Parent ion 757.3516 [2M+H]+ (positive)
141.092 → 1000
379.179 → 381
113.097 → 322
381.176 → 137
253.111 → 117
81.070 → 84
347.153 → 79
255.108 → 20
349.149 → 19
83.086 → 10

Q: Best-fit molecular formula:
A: C20H27ClN2O3
Q: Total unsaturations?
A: 8
Q: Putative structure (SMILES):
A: COCCC1(C(=O)Nc2cc(C(=O)N3CCCCC3)ccc2Cl)CCC1
Q: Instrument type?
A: Bruker timsTOF Pro 2
Q: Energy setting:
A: 40 eV
Q: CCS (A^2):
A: 262.9
